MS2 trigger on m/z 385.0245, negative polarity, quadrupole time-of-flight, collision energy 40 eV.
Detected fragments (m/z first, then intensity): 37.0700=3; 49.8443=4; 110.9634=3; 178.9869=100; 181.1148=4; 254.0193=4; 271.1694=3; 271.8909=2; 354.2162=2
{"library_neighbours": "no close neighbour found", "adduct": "[M-H]-", "formula": "C13H14ClF3N2O4S", "groups": "carboxylic acid; tertiary amine; sulfonamide; benzene ring; piperazine; trifluoromethyl; aryl chloride", "smiles": "O=C(O)CN1CCN(S(=O)(=O)c2ccc(Cl)c(C(F)(F)F)c2)CC1", "name": "2-{4-[4-chloro-3-(trifluoromethyl)benzenesulfonyl]piperazin-1-yl}acetic acid"}
